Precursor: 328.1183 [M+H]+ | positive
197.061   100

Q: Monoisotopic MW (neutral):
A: 327.1107
Q: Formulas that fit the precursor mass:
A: C18H17NO5 (+1.1 ppm), C19H21NS2 (-1.6 ppm), C13H20F3NO3S (-1.8 ppm); 55 CHNOPSFCl formulas within 10 ppm
Q: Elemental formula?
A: C18H17NO5
Q: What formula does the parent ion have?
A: C18H18NO5+
Q: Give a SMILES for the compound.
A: O=C(O)C1COCCN1C(=O)c1ccc(Oc2ccccc2)cc1
Q: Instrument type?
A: Bruker timsTOF Pro 2
Q: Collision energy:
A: 20 eV
Q: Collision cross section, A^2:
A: 179.6
